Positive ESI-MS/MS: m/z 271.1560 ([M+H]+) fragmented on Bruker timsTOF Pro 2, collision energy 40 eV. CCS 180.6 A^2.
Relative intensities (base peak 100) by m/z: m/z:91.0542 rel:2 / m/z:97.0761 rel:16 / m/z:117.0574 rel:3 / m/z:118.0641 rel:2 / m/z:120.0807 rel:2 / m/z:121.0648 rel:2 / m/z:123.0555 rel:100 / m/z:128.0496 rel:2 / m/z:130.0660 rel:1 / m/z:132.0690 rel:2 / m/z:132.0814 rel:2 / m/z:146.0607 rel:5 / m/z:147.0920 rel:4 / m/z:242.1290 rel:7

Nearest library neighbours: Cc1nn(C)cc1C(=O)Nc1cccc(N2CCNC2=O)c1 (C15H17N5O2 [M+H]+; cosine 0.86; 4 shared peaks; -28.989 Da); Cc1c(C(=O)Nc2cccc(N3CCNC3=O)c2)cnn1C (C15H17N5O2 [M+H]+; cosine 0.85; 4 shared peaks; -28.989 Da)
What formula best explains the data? C15H18N4O
Which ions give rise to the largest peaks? 242.1290 C14H16N3O+; 147.0920 C9H11N2+; 146.0607 C9H8NO+; 123.0555 C6H7N2O+; 97.0761 C5H9N2+
Molecular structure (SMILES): Cc1cc(C(=O)Nc2ccc3c(c2)CNCC3)n(C)n1
